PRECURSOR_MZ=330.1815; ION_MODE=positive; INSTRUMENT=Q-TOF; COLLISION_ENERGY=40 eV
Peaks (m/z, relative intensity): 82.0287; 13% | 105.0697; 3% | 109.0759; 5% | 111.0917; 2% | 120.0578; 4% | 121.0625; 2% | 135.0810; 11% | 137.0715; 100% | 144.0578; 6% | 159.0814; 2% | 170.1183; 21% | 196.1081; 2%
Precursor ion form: [M+H]+. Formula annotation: C18H23N3O3. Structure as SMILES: CCc1nn(C)cc1C(=O)N1CC(O)CC1c1cccc(OC)c1.
